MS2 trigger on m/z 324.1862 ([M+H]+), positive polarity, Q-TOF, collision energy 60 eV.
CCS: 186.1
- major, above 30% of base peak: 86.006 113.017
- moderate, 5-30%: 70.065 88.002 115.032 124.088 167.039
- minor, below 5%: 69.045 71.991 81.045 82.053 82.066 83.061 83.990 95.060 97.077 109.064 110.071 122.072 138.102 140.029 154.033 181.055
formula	C15H25N5OS
smiles	Cc1cn2nc(N3CCN(CC(O)C(C)(C)C)CC3)sc2n1
